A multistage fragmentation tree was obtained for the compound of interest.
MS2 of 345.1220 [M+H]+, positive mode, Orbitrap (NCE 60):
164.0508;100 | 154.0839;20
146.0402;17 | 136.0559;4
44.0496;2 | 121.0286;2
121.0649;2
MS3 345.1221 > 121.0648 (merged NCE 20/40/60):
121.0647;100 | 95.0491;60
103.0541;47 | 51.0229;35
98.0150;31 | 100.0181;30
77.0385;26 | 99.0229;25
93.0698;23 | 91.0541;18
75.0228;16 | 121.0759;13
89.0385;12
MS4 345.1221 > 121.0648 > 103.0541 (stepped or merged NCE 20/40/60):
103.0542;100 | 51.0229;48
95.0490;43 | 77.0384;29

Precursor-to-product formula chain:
C16H17F4N2O2+ -(C8H8F4N2O)-> C8H9O+ -(H2O)-> C8H7+
{"formula": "C16H16F4N2O2", "smiles": "O=C1Nc2ccc(F)cc2C1CC(=O)N1CCCC(C(F)(F)F)C1"}
